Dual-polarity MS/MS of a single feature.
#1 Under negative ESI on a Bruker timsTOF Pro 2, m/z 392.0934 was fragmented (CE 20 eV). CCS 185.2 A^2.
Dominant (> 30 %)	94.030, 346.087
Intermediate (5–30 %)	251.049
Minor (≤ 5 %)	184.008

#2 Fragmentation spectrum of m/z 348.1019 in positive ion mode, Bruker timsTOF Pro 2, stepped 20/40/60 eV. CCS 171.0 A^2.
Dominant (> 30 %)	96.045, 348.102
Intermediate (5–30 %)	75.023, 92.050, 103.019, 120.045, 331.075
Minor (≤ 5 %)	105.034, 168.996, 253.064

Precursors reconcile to 347.0952 from 392.0934 as [M+HCOO]-; 347.0946 from 348.1019 as [M+H]+.
Proposed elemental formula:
C16H17N3O4S
Major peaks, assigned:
from the [M+HCOO]- precursor, 346.087 C16H16N3O4S-, 251.049 C11H11N2O3S-, 94.030 C5H4NO-
Molecular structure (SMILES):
NC(=O)c1cccc(S(=O)(=O)N2CCC(Oc3cccnc3)C2)c1
Substance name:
3-{[3-(pyridin-3-yloxy)pyrrolidin-1-yl]sulfonyl}benzamide
